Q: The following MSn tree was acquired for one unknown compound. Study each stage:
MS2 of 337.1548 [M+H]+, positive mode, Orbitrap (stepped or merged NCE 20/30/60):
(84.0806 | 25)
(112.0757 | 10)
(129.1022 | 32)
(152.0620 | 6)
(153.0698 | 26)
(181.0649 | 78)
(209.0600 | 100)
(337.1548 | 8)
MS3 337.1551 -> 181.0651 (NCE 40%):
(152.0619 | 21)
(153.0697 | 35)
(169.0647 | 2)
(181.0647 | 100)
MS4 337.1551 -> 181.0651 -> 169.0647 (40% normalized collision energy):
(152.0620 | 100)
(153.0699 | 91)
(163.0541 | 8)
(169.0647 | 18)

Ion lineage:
C20H21N2O3+ -(C7H12N2O2)-> C13H9O+ -(C)-> C12H9O+
FORMULA	C20H20N2O3
SMILES	NC(=O)C1CCCN(C(=O)Cc2cc3c(ccc4ccccc43)o2)C1
NAME	1-(2-{naphtho[2,1-b]furan-2-yl}acetyl)piperidine-3-carboxamide
